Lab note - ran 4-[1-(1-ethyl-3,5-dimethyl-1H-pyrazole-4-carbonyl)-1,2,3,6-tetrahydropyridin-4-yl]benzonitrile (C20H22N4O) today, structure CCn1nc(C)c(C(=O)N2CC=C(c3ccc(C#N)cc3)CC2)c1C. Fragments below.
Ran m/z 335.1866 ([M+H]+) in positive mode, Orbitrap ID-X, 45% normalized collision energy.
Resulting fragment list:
95.0605; 2 C5H7N2+ / 109.0762; 3 C6H9N2+ / 122.0477; 2 C6H6N2O+ / 123.0554; 20 C6H7N2O+ / 137.1075; 4 / 140.0496; 3 C10H6N+
141.0700; 12 C11H9+ / 151.0867; 100 C8H11N2O+ / 153.0574; 12 C11H7N+ / 154.0653; 11 C11H8N+ / 166.0655; 3 C12H8N+ / 167.0732; 5 C12H9N+
168.0810; 29 C12H10N+ / 180.1134; 28 C9H14N3O+ / 182.0603; 2 C12H8NO+
